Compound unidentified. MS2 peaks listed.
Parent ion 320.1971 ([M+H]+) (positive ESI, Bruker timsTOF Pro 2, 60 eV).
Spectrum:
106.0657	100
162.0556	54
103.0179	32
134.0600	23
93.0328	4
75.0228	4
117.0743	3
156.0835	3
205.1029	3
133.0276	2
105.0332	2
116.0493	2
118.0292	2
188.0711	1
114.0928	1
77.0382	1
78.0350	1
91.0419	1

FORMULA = C17H25N3O3
GROUPS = amide, alcohol, tertiary amine, benzene ring
SMILES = CNC(=O)c1cccc(C(=O)N2CCCN(C(C)CO)CC2)c1
